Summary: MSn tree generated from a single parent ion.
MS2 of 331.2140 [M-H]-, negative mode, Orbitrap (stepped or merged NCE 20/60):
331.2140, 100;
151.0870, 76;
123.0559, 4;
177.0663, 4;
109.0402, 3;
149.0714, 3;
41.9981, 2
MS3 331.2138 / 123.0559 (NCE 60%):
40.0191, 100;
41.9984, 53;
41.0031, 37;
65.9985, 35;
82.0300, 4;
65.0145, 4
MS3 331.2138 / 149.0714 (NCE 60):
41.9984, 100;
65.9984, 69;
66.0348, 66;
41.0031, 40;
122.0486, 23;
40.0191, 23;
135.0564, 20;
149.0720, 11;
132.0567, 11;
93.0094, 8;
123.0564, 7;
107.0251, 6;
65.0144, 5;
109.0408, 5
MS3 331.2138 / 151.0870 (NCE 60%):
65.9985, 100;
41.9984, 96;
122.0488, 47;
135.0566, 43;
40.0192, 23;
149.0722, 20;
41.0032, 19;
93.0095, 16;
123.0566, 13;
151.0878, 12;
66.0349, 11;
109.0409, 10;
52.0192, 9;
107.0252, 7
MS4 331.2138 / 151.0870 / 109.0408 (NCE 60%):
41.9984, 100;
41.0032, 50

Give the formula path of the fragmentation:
C18H27N4O2-, minus C10H18N2O gives C8H9N2O-
C18H27N4O2-, minus C10H16N2O gives C8H11N2O-, minus C3H6 gives C5H5N2O-
FORMULA: C18H28N4O2
SMILES: Cc1nc(C(C)C)[nH]c(=O)c1C(=O)NC1C2CCCC1CC(N)C2
